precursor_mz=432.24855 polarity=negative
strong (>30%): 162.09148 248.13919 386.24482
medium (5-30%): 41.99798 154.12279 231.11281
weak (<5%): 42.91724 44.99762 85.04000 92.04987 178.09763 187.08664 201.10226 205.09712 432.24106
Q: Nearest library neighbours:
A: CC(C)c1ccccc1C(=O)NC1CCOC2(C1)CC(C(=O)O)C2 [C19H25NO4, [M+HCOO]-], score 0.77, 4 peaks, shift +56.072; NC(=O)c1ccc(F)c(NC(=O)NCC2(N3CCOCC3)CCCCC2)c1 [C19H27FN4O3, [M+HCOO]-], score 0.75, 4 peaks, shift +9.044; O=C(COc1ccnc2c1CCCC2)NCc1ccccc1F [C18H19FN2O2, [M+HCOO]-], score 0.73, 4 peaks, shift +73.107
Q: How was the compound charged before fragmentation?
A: [M+HCOO]-
Q: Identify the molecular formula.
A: C22H33N3O3
Q: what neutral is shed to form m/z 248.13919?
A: C10H16O3
Q: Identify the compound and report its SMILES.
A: O=C(NCCNC(=O)CCC1CCCCC1)c1ccc(NC(=O)C(C)C)cc1
Q: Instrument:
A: Orbitrap ID-X
Q: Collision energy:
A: NCE 15/20/60 merged
